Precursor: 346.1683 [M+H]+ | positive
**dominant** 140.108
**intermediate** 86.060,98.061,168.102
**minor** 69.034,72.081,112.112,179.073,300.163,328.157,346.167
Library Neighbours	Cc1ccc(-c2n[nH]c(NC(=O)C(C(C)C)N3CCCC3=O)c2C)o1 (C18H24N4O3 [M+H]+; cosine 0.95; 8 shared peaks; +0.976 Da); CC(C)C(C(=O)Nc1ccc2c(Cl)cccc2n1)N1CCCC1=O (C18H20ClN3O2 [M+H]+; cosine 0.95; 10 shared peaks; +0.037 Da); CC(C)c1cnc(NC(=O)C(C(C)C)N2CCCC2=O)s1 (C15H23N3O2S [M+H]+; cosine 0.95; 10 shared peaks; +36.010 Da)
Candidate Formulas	C16H27NO5S (+0.1 ppm), C17H20FN5O2 (+2.7 ppm), C18H29Cl2NO (-4.6 ppm), C22H20FN3 (-9.0 ppm); 49 CHNOPSFCl formulas within 10 ppm
Formula	C17H20FN5O2
Diagnostic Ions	72.081 = valine immonium
Groups	amide, lactam, benzene ring, aryl fluoride
Smiles	C1CC(=O)N(C(C(=O)Nc2nc(-c3ccccc3F)n[nH]2)C(C)C)C1
Name	N-[3-(2-fluorophenyl)-1H-1,2,4-triazol-5-yl]-3-methyl-2-(2-oxopyrrolidin-1-yl)butanamide
Instrument	Bruker timsTOF Pro 2
Collision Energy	stepped 20/40/60 eV
Ccs	182.4
